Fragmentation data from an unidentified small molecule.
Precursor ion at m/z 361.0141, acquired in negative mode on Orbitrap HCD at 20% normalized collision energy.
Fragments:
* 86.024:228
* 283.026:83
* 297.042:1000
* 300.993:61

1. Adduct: [M-H]-
2. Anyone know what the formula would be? C17H12Cl2N2O3
3. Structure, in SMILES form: CC(=O)OC1N=C(c2ccccc2Cl)c2cc(Cl)ccc2NC1=O
4. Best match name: Lorazepam acetate
